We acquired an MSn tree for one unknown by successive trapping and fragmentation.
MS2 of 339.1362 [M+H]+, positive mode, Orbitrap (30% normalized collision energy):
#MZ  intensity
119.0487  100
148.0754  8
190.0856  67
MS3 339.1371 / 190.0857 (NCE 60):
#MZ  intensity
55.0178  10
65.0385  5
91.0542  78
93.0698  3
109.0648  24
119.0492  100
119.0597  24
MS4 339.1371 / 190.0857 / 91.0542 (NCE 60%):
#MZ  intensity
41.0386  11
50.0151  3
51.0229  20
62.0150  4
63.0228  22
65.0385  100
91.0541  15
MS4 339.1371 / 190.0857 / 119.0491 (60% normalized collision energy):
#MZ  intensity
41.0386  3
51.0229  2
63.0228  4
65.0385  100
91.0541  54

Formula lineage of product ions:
C16H23N2O4S+, minus C5H11NO2S gives C11H12NO2+, minus C4H5NO2 gives C7H7+
C16H23N2O4S+, minus C5H11NO2S gives C11H12NO2+, minus C3H5NO gives C8H7O+
1. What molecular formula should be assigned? C16H22N2O4S
2. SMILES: CSCCC(NC(=O)CCNC(=O)c1ccc(C)cc1)C(=O)O
